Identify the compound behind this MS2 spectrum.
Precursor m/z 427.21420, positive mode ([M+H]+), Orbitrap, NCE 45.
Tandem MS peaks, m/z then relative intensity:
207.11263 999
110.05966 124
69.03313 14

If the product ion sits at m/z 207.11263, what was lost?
C12H13FN2O
Which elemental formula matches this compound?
C23H27FN4O3
In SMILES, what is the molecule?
Cc1nc2n(c(=O)c1CCN1CCC(c3noc4cc(F)ccc34)CC1)CCCC2O
Best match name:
Paliperidone
